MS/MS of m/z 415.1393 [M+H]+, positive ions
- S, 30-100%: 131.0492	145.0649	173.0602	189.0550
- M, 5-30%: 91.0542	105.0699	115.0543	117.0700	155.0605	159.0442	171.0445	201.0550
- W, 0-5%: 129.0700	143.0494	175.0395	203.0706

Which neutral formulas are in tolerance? C9H20F5N8O3P (+1.0 ppm), C22H22O8 (+1.3 ppm), C17H22F4O7 (+4.5 ppm); 97 CHNOPSFCl formulas within 5 ppm. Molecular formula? C22H22O8. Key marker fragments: 91.0542 = benzyl/tropylium. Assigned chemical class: Lignan lactones. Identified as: beta-Peltatin. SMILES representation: COc1cc(C2c3cc4c(c(O)c3CC3COC(=O)C32)OCO4)cc(OC)c1OC. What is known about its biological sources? Podophyllum peltatum, Sinopodophyllum hexandrum, Linum flavum, Linum capitatum and others. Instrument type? Orbitrap ID-X. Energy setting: 60% (normalized).
